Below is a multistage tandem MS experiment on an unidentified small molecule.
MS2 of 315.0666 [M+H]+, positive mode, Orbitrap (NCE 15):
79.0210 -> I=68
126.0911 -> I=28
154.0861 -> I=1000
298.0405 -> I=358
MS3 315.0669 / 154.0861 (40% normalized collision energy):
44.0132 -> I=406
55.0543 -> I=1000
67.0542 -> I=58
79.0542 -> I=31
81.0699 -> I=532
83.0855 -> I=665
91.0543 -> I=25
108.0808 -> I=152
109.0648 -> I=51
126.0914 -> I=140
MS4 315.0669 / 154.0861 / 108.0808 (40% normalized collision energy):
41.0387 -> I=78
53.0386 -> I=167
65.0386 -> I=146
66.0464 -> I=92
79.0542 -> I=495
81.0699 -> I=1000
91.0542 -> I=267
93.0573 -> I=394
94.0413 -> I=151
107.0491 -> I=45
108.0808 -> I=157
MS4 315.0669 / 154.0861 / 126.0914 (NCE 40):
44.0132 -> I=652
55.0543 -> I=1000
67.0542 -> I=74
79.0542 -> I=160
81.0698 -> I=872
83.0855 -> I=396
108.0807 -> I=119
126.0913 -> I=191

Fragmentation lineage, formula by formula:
C14H17Cl2N2O2+, minus C6H5Cl2N gives C8H12NO2+, minus CH2O2 gives C7H10N+
C14H17Cl2N2O2+, minus C6H5Cl2N gives C8H12NO2+, minus CO gives C7H12NO+
{"formula": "C14H16Cl2N2O2", "name": "Lu AF21934", "smiles": "NC(=O)C1CCCCC1C(=O)Nc1ccc(Cl)c(Cl)c1"}
